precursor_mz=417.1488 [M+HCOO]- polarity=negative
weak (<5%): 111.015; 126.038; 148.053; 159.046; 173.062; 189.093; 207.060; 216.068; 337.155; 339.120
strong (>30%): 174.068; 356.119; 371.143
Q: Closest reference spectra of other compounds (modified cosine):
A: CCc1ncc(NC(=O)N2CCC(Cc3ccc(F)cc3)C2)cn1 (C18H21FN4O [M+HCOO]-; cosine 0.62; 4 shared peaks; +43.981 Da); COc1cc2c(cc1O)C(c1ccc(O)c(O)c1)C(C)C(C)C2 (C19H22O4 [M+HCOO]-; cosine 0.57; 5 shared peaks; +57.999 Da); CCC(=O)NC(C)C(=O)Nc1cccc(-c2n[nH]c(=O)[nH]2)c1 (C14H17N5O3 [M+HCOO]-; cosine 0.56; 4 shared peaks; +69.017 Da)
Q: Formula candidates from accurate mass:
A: C20H24N2O3S (-0.4 ppm), C11H26FN6O3PS (-0.7 ppm), C18H18F2N6O (-1.1 ppm), C17H22F6O2 (-4.8 ppm); 93 CHNOPSFCl formulas within 10 ppm
Q: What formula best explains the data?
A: C20H24N2O3S
Q: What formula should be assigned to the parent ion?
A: C21H25N2O5S-
Q: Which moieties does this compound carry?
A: amide, methoxy, benzene ring, thiazole
Q: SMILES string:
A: COc1ccc2c(c1)C1(CCO2)CC1C(=O)NCc1nc(C(C)C)cs1
Q: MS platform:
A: Bruker timsTOF Pro 2
Q: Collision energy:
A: 20/40/60 eV combined
Q: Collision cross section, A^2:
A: 218.6
